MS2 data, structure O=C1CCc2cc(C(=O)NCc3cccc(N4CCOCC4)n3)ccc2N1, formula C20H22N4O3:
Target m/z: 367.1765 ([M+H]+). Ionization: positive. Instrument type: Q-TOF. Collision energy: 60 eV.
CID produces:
m/z (Th),Height
91.055,17
104.050,11
117.058,18
118.066,66
146.060,47
174.055,100
Ion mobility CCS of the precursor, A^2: 195.0
